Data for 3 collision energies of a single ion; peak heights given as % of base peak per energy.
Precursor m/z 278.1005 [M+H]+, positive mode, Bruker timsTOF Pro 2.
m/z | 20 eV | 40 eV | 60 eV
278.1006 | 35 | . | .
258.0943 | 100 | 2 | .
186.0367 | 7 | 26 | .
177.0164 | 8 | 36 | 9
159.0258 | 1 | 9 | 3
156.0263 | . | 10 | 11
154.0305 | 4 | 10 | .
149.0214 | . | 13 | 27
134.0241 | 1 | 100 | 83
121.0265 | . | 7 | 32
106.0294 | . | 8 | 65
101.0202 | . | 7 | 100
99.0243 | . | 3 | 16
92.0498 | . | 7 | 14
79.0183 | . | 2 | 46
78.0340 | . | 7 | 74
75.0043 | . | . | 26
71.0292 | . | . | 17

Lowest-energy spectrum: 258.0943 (C12H14F2NO3+) on top. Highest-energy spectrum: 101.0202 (C5H3F2+) on top.
Label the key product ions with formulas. 258.0943 C12H14F2NO3+; 186.0367 C8H6F2NO2+; 177.0164 C7H4F3O2+; 149.0214 C6H4F3O+; 134.0241 C7H4NO2+; 121.0265 C5H4F3+; 101.0202 C5H3F2+; 92.0498 C6H6N+. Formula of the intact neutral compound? C12H14F3NO3. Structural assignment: Cc1cc(C(=O)N2CC(C)(CO)C2)c(C(F)(F)F)o1.
